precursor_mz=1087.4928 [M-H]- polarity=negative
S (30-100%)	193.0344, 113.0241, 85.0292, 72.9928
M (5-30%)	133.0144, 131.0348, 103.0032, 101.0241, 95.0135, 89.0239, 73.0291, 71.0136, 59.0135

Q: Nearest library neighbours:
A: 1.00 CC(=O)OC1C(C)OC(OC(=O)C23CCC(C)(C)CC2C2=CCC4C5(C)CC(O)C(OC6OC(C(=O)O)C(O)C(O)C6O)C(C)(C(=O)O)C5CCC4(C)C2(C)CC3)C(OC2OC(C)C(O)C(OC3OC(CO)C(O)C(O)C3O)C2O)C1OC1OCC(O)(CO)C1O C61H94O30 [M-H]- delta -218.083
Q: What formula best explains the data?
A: C52H80O24
Q: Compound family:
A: Prenol lipids / Terpene glycosides
Q: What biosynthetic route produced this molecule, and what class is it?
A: Terpenoids / Triterpenoids
Q: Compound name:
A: 3-GluA-28-Xyl(1-4)Rha(1-2)Ara Medicagenic acid (NMR)
Q: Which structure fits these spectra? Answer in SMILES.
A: CC1OC(OC2C(OC(=O)C34CCC(C)(C)CC3C3=CCC5C6(C)CC(O)C(OC7OC(C(=O)O)C(O)C(O)C7O)C(C)(C(=O)O)C6CCC5(C)C3(C)CC4)OCC(O)C2O)C(O)C(O)C1OC1OCC(O)C(O)C1O
Q: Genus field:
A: Medicago
Q: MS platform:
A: Orbitrap ID-X
Q: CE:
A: merged NCE 20/45/60
